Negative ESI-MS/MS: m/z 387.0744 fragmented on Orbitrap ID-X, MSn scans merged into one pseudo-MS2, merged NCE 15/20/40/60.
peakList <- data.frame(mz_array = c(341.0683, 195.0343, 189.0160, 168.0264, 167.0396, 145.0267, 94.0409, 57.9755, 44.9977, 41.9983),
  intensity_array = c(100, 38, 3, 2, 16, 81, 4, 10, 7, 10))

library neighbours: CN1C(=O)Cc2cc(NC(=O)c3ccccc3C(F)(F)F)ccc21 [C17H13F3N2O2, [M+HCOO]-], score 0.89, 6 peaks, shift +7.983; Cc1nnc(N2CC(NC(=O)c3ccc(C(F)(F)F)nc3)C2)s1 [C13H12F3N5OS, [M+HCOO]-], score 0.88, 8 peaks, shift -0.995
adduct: [M+HCOO]-
formula: C14H13F3N4OS
diagnostic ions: 41.9983 = cyanate
smiles: Cc1nnc(N2CC(NC(=O)c3ccccc3C(F)(F)F)C2)s1
